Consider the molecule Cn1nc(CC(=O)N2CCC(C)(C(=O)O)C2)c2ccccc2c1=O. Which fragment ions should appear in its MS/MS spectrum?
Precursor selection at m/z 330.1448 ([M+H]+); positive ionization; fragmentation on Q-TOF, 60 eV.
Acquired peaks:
84.081=0.21 "C5H10N+"
91.056=0.14
102.046=0.11
103.055=0.33
105.034=0.08 "C7H5O+"
116.049=0.26 "C8H6N+"
117.059=0.19 "C8H7N+"
118.041=0.09
118.066=0.10 "C8H8N+"
128.050=0.36
144.046=0.21 "C9H6NO+"
145.053=0.37
145.077=0.12 "C9H9N2+"
146.060=1.00
155.061=0.51 "C10H7N2+"
173.072=0.19 "C10H9N2O+"
